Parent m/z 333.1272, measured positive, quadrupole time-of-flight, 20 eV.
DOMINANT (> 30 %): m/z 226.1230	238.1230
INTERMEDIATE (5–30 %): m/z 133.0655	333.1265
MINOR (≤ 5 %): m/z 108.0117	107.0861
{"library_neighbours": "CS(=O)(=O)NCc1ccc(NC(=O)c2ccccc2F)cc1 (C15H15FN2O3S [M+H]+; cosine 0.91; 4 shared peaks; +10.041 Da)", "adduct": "[M+H]+", "candidate_formulas": "C17H20N2O3S (+1.4 ppm), C14H21FN2O4S (-2.1 ppm), C16H25ClO3S (-4.1 ppm); 72 CHNOPSFCl formulas within 10 ppm", "formula": "C17H20N2O3S", "fragments": "238.1230 C16H16NO+; 226.1230 C15H16NO+; 133.0655 C9H9O+", "groups": "amide, sulfonamide, benzene ring", "smiles": "Cc1cc(C)cc(C(=O)Nc2ccc(CNS(C)(=O)=O)cc2)c1", "name": "N-[4-(methanesulfonamidomethyl)phenyl]-3,5-dimethylbenzamide"}
